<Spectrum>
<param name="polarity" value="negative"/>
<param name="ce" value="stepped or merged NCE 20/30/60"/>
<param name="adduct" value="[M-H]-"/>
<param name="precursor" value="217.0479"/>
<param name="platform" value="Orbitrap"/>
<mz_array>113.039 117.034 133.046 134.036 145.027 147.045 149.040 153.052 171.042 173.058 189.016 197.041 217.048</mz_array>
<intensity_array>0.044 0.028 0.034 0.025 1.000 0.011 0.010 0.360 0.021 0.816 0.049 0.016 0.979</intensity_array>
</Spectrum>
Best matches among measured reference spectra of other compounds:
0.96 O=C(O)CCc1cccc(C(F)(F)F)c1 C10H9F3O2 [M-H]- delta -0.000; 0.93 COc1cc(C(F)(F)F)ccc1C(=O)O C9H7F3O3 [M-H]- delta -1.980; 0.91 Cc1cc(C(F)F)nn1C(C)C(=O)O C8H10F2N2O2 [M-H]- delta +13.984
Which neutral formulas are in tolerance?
C10H9F3O2 (-1.3 ppm), C8H14N2OS2 (+1.9 ppm), C5H10ClF3N4 (+2.6 ppm), C13H8F2O (+3.9 ppm); 5 CHNOPSFCl formulas within 5 ppm
What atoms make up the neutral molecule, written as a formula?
C10H9F3O2
Label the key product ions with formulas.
173.058 C9H8F3-; 153.052 C9H7F2-; 145.027 C7H4F3-; 133.046 C9H6F-; 113.039 C9H5-
Observed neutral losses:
CO2 (carbon dioxide) to 173.058
Functional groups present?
carboxylic acid, benzene ring, trifluoromethyl
Which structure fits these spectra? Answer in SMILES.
c1cc(CCC(=O)O)ccc1C(F)(F)F
